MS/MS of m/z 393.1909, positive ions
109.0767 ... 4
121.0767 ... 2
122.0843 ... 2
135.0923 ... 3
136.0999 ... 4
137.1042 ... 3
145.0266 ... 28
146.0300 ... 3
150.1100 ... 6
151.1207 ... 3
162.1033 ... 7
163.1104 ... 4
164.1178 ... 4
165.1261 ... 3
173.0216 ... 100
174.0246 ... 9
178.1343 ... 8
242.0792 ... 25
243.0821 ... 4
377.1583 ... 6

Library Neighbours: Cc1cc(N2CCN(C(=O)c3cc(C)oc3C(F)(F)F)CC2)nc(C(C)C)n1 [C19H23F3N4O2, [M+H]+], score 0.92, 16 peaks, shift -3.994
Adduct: [M+H]+
Formula: C20H23F3N4O
Fragments: 242.0792 C12H11F3NO+; 173.0216 C8H4F3O+; 145.0266 C7H4F3+
Smiles: FC(F)(F)c1ccccc1C(=O)N1CCN(c2cc(C)nc(C(C)C)n2)CC1
Instrument: Bruker timsTOF Pro 2
Collision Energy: 60 eV
Ccs: 191.9
